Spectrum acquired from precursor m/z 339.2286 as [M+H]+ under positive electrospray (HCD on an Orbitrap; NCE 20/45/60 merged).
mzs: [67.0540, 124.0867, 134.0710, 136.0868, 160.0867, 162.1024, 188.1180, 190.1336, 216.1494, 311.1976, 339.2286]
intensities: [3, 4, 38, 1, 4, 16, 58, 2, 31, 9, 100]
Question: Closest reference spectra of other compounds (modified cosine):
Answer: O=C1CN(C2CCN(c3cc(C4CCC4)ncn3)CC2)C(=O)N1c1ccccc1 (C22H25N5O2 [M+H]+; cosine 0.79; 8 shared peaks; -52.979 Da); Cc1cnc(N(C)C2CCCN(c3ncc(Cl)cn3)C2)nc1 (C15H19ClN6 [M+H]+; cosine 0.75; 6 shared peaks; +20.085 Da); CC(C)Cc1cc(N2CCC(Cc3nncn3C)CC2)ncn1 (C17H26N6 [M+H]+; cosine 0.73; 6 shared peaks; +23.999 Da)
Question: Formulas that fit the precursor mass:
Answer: C15H31FN2O5 (-1.1 ppm), C19H26N6 (-1.7 ppm), C16H35FN2S2 (-3.7 ppm); 11 CHNOPSFCl formulas within 5 ppm
Question: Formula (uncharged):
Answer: C19H26N6
Question: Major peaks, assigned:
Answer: 311.1976 C17H23N6+; 216.1494 C13H18N3+; 188.1180 C11H14N3+; 162.1024 C9H12N3+; 160.0867 C9H10N3+; 134.0710 C7H8N3+; 124.0867 C6H10N3+
Question: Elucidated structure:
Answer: Cc1cnc(N(C)C2CCCN(c3cc(C4CCC4)ncn3)C2)nc1
